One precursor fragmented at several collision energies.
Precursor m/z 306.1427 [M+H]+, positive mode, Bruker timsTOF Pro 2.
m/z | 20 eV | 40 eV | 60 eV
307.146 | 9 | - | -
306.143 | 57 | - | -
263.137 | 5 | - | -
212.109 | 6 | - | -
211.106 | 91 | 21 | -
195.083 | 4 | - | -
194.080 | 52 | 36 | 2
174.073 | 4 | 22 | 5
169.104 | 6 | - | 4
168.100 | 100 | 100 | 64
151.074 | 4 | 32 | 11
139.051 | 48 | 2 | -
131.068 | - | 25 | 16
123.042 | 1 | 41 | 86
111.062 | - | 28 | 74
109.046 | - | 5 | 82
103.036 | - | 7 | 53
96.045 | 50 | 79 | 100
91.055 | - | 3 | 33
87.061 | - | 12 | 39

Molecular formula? C13H18F3N3O2
SMILES: Cc1ocnc1CNC(=O)N1CCCC(CC(F)(F)F)C1
